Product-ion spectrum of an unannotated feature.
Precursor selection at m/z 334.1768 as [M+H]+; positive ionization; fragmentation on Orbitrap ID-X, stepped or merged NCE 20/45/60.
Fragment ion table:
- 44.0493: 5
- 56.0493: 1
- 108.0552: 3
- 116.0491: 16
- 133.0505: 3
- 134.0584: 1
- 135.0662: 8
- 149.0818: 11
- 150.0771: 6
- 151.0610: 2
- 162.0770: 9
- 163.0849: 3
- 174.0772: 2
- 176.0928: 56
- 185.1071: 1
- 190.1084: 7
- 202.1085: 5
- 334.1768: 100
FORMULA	C18H19N7
GROUPS	tertiary amine; aniline nitrogen; nitrile; benzene ring; piperazine; imidazole; pyrimidine
SMILES	c1nc2ncnc(N3CCN(Cc4ccc(C#N)cc4)CC3)c2n1C
